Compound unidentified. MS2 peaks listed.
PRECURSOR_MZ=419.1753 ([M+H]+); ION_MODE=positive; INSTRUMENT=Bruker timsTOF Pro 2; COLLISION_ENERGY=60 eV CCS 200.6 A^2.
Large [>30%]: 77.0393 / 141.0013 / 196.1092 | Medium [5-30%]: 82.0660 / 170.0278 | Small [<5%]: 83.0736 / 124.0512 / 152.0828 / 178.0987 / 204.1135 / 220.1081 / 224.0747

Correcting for [M+H]+, the parent compound comes out at 419.1753 - 1.0073 = 418.1680 Da.
Taking C20H26N4O4S from the 155 candidates at 10 ppm (+1.3 ppm error, RDBE 10).
Given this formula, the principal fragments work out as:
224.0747 C11H14NO2S+, loss of C9H13N3O2
220.1081 C11H14N3O2+, loss of C9H13NO2S
196.1092 C9H14N3O2+, loss of C11H13NO2S
170.0278 C7H8NO2S+, loss of C13H19N3O2
141.0013 C6H5O2S+, loss of C14H22N4O2
82.0660 C5H8N+, loss of C15H19N3O4S
77.0393 C6H5+, loss of C14H22N4O4S; phenyl
Substructures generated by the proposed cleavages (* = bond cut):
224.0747 *C1CCCN(S(=O)(=O)c2ccccc2)C1
196.1092 *n1ncc(N2CCC(O)CC2)cc1=O
141.0013 *S(=O)(=O)c1ccccc1
77.0393 *c1ccccc1
Identity: 2-[1-(benzenesulfonyl)piperidin-3-yl]-5-(4-hydroxypiperidin-1-yl)-2,3-dihydropyridazin-3-one, C20H26N4O4S, structure O=c1cc(N2CCC(O)CC2)cnn1C1CCCN(S(=O)(=O)c2ccccc2)C1.
